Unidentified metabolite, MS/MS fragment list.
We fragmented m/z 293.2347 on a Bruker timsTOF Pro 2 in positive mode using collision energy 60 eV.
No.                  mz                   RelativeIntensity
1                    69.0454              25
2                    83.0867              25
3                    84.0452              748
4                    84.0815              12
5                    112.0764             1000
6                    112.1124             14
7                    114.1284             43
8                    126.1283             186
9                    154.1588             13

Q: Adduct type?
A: [M+H]+
Q: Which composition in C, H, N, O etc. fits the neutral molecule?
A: C16H28N4O
Q: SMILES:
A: CC1CC(C)CN(CCCNC(=O)CCn2cccn2)C1
